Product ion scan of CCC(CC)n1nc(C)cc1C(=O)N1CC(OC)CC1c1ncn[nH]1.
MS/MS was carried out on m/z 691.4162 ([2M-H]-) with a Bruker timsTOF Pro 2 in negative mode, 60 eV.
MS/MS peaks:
118.041;90 133.052;42 134.038;39 138.067;48 150.068;59 161.045;32 176.120;95 194.129;109 313.179;999 345.204;923
